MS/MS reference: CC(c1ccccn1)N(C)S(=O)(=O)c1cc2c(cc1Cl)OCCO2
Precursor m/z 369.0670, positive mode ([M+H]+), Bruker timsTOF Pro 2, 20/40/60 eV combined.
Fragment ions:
78.0340 118 C5H4N+
106.0654 999 C7H8N+
140.9741 26 C6H2ClO2+
169.0055 56 C8H6ClO2+
232.9672 24 C8H6ClO4S+
264.0097 20 C9H11ClNO4S+
369.0674 111 C16H18ClN2O4S+
Ion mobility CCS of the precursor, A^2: 178.6
